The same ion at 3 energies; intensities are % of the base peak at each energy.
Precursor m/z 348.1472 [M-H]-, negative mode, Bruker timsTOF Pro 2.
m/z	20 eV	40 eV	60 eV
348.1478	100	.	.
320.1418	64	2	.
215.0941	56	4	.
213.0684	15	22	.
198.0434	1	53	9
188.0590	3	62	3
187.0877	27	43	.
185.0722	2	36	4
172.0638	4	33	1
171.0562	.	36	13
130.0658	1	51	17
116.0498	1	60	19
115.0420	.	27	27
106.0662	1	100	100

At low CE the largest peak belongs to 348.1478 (C19H18N5O2-); by high CE, 106.0662 (C7H8N-) is largest.
fragments: 215.0941 C11H11N4O-, 187.0877 C11H11N2O-, 185.0722 C11H9N2O-, 171.0562 C10H7N2O-, 130.0658 C9H8N-, 116.0498 C8H6N-, 115.0420 C8H5N-, 106.0662 C7H8N-
formula: C19H19N5O2
smiles: Cc1ccc(NC(=O)CN(C)C(=O)c2cccc(-n3ccnn3)c2)cc1
name: 2-{N-methyl-1-[3-(1H-1,2,3-triazol-1-yl)phenyl]formamido}-N-(4-methylphenyl)acetamide
